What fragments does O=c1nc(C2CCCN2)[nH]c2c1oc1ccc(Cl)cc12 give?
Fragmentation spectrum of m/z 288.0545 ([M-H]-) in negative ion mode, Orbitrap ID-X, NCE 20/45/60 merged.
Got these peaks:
41.9981(15); 65.9981(3); 140.0137(4); 175.9903(10); 189.9932(5); 232.0033(2); 233.0114(4); 243.9909(10); 260.0220(15); 288.0535(100)
